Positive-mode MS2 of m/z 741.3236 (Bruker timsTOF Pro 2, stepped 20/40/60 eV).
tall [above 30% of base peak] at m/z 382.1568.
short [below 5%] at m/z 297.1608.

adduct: [2M+Na]+
formula: C19H25N3O2S
